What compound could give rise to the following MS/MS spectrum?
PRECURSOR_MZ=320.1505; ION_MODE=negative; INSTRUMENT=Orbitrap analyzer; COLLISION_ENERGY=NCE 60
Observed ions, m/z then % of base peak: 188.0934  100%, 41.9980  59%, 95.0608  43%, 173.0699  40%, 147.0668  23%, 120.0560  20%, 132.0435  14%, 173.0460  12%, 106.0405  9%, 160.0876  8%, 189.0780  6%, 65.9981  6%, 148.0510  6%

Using [M-H]-, the arithmetic 320.1505 + 1.0073 gives 321.1578 Da for M.
Accurate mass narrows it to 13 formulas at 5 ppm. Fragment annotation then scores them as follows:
C13H19F4N5 +0.4 ppm, 45%
C10H23N7O3S -1.7 ppm, 39%
C18H19N5O -3.7 ppm, 98%
C11H24N5O4P +3.7 ppm, 41%
C10H21ClFN9 -4.6 ppm, 43%
Assigning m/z 41.9980 as CNO- works for C18H19N5O; the same peak has no subformula in C13H19F4N5.
Formula C18H19N5O matches the most product ion signal (-3.7 ppm, 12 rings plus double bonds).
Main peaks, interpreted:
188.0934 C9H10N5-, loss of C9H8O
173.0699 C8H7N5-, loss of C10H11O
106.0405 C5H4N3-, loss of C13H14N2O
95.0608 C5H7N2-, loss of C13H11N3O
41.9980 CNO-, loss of C17H18N4; cyanate
Substructure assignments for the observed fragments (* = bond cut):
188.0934 *Nc1cnc(-n2nc(C)cc2C)nc1
95.0608 *n1nc(C)cc1C
So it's Cc1ccc(C)c(C(=O)Nc2cnc(-n3nc(C)cc3C)nc2)c1, which fits C18H19N5O.
Isomeric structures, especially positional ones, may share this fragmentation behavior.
